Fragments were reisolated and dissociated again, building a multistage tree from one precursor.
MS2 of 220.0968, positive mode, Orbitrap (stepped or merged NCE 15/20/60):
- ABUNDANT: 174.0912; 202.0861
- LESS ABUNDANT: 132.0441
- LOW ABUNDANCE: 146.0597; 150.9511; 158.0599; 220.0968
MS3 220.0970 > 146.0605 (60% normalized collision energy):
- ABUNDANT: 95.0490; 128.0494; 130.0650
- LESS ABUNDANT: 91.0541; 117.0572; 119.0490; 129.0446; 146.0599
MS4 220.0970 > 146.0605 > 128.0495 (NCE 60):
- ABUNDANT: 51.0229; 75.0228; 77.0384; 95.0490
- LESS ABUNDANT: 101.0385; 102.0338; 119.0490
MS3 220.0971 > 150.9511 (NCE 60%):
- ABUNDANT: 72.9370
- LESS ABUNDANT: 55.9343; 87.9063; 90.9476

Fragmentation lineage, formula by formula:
C12H14NO3+ -(C3H6O2)-> C9H8NO+ -(H2O)-> C9H6N+
1. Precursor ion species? [M+H]+
2. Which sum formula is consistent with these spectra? C12H13NO3
3. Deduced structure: O=C(O)CCC1Cc2ccccc2NC1=O
4. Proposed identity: 3-(2-oxo-1,2,3,4-tetrahydroquinolin-3-yl)propanoic acid
